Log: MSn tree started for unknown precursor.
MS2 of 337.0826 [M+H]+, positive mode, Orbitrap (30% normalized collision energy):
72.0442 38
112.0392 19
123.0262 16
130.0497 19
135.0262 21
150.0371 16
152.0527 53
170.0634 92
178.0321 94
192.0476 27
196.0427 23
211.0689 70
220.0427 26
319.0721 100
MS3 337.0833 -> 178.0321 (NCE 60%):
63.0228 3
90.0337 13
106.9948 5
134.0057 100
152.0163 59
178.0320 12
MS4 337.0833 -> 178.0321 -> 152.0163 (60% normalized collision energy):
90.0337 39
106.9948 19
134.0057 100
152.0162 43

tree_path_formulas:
C13H16F3N2O3S+ -(C4H8F3NO2)-> C9H8NOS+ -(C2H2)-> C7H6NOS+
{"formula": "C13H15F3N2O3S", "smiles": "O=C(CC(=O)N1CCOC(c2cccs2)C1)NCC(F)(F)F"}
